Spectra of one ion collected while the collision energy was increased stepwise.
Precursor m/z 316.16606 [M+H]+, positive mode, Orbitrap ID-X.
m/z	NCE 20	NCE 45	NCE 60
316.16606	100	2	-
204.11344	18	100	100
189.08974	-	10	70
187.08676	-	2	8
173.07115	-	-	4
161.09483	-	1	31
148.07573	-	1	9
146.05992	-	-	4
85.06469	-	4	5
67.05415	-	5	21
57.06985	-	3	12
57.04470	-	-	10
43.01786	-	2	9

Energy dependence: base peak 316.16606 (C17H22N3O3+) at low CE -> 204.11344 (C11H14N3O+) at high CE.
FRAGMENTS	204.11344 C11H14N3O+, 189.08974 C10H11N3O+, 161.09483 C9H11N3+, 67.05415 C5H7+, 57.06985 C4H9+
FORMULA	C17H21N3O3
SMILES	COc1cccc(-c2cc(NC(=O)C3CCOCC3)n(C)n2)c1
